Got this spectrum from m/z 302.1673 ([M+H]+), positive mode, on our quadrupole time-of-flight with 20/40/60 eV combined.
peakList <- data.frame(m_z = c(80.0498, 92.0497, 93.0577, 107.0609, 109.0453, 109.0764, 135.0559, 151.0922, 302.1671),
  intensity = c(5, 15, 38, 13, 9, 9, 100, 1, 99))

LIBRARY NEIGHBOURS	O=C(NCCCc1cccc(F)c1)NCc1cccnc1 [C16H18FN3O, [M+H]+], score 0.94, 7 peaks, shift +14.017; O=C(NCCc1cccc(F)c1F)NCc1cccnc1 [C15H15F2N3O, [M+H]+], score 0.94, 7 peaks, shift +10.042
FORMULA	C17H20FN3O
PRECURSOR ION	C17H21FN3O+
DIAGNOSTIC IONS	109.0453 = fluorobenzyl
SMILES	CC(C)(CNC(=O)NCc1cccnc1)c1ccccc1F
